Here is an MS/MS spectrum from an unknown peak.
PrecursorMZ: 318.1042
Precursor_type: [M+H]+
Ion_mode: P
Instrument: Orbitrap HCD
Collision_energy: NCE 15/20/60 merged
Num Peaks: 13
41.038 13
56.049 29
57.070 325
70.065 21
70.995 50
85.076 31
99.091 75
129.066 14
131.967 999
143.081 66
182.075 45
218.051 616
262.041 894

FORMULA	C13H20ClN3O2S
SMILES	Clc1ncc(CN2CCN(C(=O)OC(C)(C)C)CC2)s1
